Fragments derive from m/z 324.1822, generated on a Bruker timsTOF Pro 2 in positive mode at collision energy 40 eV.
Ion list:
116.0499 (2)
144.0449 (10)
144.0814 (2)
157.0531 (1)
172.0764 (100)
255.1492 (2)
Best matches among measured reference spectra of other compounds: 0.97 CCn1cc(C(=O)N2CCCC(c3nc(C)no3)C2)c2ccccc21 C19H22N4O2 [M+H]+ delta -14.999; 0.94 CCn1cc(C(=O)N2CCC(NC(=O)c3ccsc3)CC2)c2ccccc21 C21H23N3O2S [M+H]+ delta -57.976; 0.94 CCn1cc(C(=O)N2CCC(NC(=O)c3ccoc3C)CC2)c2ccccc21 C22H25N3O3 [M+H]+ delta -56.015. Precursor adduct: [M+H]+. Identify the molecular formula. C18H21N5O. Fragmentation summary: 172.0764 C11H10NO+; 144.0449 C9H6NO+. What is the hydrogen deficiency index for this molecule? 11. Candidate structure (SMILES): CCn1cc(C(=O)N2CCCC2Cn2ccnn2)c2ccccc21.
